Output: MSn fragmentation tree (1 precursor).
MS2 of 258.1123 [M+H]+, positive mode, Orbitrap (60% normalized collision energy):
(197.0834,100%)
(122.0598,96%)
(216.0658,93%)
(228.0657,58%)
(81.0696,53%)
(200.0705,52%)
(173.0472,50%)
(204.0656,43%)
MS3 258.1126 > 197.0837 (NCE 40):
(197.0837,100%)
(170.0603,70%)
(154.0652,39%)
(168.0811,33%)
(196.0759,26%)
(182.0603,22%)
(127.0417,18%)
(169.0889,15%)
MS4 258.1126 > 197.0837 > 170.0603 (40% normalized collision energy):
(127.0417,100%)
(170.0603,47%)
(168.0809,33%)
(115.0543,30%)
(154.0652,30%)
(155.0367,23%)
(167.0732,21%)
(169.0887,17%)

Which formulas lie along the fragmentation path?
C15H16NO3+ -(C2H5O2)-> C13H11NO+ -(C2H3)-> C11H8NO+
{"formula": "C15H15NO3", "name": "Haplamine", "smiles": "CC1(C)C=Cc2c(c3cc(OC)ccc3[nH]c2=O)O1", "main_family": "Rutaceae"}
